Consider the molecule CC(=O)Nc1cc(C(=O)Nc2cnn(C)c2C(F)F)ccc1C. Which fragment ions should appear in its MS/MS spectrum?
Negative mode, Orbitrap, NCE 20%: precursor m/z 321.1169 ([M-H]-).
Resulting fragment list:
239.096: 4, 253.109: 26 [C14H13N4O-], 259.098: 5, 266.081: 26 [C14H10N4O2-]
280.096: 6, 281.104: 100 [C15H13N4O2-], 301.110: 60 [C15H14FN4O2-], 321.117: 49 [C15H15F2N4O2-]
